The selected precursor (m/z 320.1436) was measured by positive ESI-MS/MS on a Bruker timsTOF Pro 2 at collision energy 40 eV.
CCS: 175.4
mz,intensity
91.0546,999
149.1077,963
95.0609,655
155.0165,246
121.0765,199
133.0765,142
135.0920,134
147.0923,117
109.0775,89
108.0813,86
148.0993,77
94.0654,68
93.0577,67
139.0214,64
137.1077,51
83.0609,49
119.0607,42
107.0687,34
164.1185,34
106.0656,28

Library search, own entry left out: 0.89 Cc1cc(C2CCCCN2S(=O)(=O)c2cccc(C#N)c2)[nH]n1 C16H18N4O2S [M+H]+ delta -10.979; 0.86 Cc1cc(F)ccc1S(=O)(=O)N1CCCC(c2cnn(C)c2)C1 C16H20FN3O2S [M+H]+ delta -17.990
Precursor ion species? [M+H]+
Formula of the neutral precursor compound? C16H21N3O2S
Which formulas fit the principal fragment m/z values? 155.0165 C7H7O2S+, 149.1077 C9H13N2+, 121.0765 C7H9N2+, 95.0609 C5H7N2+, 91.0546 C7H7+
Please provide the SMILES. O=S(=O)(c1ccc(C)cc1)N1CCCCC1c1cc(C)n[nH]1
